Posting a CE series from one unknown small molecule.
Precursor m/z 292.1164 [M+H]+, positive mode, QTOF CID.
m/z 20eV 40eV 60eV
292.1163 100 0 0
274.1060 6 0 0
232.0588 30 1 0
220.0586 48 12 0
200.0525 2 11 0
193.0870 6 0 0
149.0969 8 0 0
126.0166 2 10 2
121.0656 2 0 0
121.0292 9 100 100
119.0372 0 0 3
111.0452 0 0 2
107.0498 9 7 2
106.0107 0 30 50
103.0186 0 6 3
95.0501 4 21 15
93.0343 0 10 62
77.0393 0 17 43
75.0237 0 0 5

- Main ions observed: 232.0588 C10H9F3NO2+, 220.0586 C9H9F3NO2+, 106.0107 C3H2F2NO+
- Top-ranked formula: C13H16F3NO3
- Structure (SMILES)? CCC(O)COc1ccc(C(=O)NCC(F)(F)F)cc1
